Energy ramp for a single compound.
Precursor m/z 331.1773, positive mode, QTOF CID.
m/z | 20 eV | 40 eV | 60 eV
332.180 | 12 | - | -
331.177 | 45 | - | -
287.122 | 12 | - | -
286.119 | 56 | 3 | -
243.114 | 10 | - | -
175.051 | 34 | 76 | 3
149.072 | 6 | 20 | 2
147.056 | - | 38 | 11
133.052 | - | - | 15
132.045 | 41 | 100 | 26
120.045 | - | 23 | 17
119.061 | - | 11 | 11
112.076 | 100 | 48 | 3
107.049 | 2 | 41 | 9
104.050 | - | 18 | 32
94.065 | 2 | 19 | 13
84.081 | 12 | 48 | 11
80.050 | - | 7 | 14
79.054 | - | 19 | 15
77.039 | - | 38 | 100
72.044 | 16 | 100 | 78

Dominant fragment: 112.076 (C6H10NO+) at low energy, 77.039 (C6H5+) at high energy.
- Which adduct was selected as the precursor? [M+H]+
- Top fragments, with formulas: 286.119 C15H16N3O3+; 175.051 C9H7N2O2+; 149.072 C8H9N2O+; 147.056 C8H7N2O+; 132.045 C8H6NO+; 120.045 C7H6NO+; 119.061 C7H7N2+; 112.076 C6H10NO+
- what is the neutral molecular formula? C17H22N4O3
- What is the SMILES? CN(C)C(=O)N1CCC(c2nc(COc3ccccc3)no2)CC1
